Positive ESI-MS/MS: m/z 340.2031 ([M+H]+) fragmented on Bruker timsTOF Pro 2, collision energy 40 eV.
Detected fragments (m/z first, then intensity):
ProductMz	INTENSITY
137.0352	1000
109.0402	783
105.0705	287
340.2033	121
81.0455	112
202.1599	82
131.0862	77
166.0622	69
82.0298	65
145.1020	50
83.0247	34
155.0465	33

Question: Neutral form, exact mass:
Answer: 339.1947
Question: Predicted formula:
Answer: C20H25N3O2
Question: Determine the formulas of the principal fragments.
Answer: 202.1599 C14H20N+, 166.0622 C7H8N3O2+, 137.0352 C6H5N2O2+, 131.0862 C10H11+, 109.0402 C5H5N2O+, 105.0705 C8H9+, 82.0298 C4H4NO+, 81.0455 C4H5N2+
Question: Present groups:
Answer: amide, methoxy, benzene ring, piperidine
Question: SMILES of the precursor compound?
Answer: COc1ccc(C(=O)N2CCC(CCc3ccc(C)cc3)CC2)nn1
